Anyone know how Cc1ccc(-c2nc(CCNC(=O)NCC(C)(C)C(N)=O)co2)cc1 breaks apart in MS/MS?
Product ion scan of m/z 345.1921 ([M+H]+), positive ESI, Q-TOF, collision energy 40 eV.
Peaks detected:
<pre>
    229.0975/100 [C13H13N2O2+]
    174.0921/46 [C11H12NO+]
    186.0920/45 [C12H12NO+]
    100.0764/37 [C5H10NO+]
    118.0660/28 [C8H8N+]
    131.0864/23
    158.0974/20 [C11H12N+]
    119.0499/18
    173.0186/18
    171.0212/14
    98.0608/13 [C5H8NO+]
    72.0811/10 [C4H10N+]
    144.0817/8 [C10H10N+]
    117.0708/6
    117.1030/5 [C5H13N2O+]
    69.0337/5 [C4H5O+]
    201.1028/4 [C12H13N2O+]
    91.0551/3 [C7H7+]
    143.0807/3 [C6H11N2O2+]
    203.1185/2 [C12H15N2O+]
</pre>
Collision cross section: 186.5
